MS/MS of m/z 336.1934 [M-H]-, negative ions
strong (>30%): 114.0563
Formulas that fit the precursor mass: C10H27N9O2S (-0.5 ppm), C17H27N3O4 (+1.5 ppm), C10H24F5N7 (-2.0 ppm); 24 CHNOPSFCl formulas within 10 ppm. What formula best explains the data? C17H27N3O4. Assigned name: 1-[(1-cyclohexanecarbonylpyrrolidin-3-yl)carbamoyl]pyrrolidine-3-carboxylic acid. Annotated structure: O=C(O)C1CCN(C(=O)NC2CCN(C(=O)C3CCCCC3)C2)C1. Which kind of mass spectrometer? Bruker timsTOF Pro 2. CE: 60 eV. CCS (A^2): 183.9.
